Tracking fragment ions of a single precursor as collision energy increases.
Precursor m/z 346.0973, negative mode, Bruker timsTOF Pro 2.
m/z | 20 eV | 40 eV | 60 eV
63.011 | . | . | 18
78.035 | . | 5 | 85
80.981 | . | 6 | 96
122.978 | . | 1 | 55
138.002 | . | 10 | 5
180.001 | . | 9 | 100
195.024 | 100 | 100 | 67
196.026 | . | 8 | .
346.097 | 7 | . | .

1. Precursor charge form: [M-H]-
2. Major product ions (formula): 195.024 C8H7N2O2S-; 78.035 C5H4N-
3. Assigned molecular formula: C15H17N5O3S
4. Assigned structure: C(CCNC(=O)c1cc2c(=O)n(C)c(=O)n(C)c2s1)n1ccnc1
